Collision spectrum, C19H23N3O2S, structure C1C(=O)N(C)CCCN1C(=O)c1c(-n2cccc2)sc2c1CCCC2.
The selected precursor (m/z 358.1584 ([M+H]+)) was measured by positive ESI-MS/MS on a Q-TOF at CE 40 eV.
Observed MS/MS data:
163.022:30 = C9H7OS+;168.082:48;169.089:63;187.046:28 = C11H9NS+;202.069:284 = C12H12NS+;203.064:52 = C11H11N2S+;230.064:1000 = C13H12NOS+
